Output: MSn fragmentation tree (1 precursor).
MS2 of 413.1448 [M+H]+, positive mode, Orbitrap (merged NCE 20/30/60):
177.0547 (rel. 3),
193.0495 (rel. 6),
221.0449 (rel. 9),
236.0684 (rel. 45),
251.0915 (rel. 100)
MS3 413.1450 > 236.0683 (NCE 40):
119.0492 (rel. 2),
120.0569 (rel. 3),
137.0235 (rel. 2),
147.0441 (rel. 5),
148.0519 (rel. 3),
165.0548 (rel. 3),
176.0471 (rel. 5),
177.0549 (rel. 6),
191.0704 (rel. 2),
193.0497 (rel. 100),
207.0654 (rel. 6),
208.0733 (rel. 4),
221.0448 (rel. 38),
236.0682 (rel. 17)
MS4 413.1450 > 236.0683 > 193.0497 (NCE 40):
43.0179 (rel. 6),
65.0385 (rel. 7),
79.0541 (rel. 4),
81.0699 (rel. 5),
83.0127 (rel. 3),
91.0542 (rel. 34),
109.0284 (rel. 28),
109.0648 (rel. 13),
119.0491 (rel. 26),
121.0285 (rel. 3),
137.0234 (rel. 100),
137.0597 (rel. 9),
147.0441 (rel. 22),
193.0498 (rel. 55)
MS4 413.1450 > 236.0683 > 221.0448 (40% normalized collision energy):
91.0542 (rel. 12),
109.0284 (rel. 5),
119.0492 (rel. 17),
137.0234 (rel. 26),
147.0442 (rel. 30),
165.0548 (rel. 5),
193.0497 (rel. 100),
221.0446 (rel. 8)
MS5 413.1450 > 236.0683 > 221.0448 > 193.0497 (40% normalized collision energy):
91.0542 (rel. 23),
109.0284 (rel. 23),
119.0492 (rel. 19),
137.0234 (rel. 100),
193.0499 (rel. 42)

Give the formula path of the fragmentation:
C19H25O10+ -(C7H13O5)-> C12H12O5+ -(C2H3O)-> C10H9O4+
C19H25O10+ -(C7H13O5)-> C12H12O5+ -(CH3)-> C11H9O5+ -(CO)-> C10H9O4+
- Assigned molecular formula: C19H24O10
- Structural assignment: COc1cc(C)c2c(OC)c(C)c(=O)oc2c1OC1OC(CO)C(O)C(O)C1O
